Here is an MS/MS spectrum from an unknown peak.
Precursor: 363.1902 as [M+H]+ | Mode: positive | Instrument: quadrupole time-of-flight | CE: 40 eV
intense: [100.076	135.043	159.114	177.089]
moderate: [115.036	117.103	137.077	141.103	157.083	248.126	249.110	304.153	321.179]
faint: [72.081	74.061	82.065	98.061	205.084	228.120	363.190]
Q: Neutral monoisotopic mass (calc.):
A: 362.1817
Q: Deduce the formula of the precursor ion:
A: C17H26F3N2O3+
Q: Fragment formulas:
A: 321.179 C15H24F3N2O2+; 177.089 C9H12F3+; 159.114 C7H15N2O2+; 135.043 C6H6F3+; 100.076 C5H10NO+
Q: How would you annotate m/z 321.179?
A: C15H24F3N2O2+
Q: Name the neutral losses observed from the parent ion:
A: C2H2O (ketene) to 321.179
Q: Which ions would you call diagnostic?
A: 100.076 = methylene-morpholinium
Q: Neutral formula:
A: C17H25F3N2O3
Q: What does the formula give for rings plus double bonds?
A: 5
Q: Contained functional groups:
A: amide; morpholine; trifluoromethyl
Q: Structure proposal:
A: CC(=O)NCC1CN(C(=O)C2C3CCC(CC3)C2C(F)(F)F)CCO1
